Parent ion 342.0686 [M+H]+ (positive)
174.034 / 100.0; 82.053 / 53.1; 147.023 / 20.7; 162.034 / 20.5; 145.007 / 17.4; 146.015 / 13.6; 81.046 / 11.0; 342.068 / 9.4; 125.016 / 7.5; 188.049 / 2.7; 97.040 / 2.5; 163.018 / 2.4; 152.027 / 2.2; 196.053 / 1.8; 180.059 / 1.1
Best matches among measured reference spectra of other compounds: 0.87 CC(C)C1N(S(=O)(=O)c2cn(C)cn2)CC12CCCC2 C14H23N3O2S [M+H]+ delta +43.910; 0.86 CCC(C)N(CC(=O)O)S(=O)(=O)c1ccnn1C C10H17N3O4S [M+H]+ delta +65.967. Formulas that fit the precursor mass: C18H13FNO3P (-1.1 ppm), C12H10ClF2N7O (+2.9 ppm), C14H16ClN3O3S (+3.6 ppm), C15H6F3N7 (-6.9 ppm), C13H5F2N9O (+8.2 ppm); 104 CHNOPSFCl formulas within 10 ppm. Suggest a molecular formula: C14H16ClN3O3S. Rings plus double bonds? 8. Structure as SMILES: C1CN(S(=O)(=O)c2cn(C)cn2)C(c2ccc(Cl)cc2)C1O. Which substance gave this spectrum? rac-(2R,3R)-2-(4-chlorophenyl)-1-[(1-methyl-1H-imidazol-4-yl)sulfonyl]pyrrolidin-3-ol. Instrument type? Bruker timsTOF Pro 2. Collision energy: 40 eV. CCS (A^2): 169.9.
